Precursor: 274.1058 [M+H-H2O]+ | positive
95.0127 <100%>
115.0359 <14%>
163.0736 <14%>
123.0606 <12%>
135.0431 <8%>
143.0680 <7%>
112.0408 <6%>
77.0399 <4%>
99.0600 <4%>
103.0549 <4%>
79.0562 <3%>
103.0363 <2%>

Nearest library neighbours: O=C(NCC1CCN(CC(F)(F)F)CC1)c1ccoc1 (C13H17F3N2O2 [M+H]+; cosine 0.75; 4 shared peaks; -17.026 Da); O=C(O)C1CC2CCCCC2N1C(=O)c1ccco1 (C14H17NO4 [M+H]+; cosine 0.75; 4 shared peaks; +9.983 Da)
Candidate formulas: C16H18FNOS (-0.8 ppm), C13H16F3NO3 (+3.0 ppm), C11H13N7O3 (+3.8 ppm), C8H17N7O3S (-7.8 ppm), C8H14F5N5O (-9.5 ppm); 31 CHNOPSFCl formulas within 10 ppm
MolecularFormula: C13H16F3NO3
Annotate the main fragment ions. 163.0736 C8H10F3+; 135.0431 C8H7O2+; 115.0359 C6H5F2+; 112.0408 C5H6NO2+; 95.0127 C5H3O2+
Translate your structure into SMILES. O=C(NCC1(O)CCCC(C(F)(F)F)C1)c1ccco1
Which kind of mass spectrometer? Bruker timsTOF Pro 2
Which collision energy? 40 eV
Collision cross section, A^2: 158.7
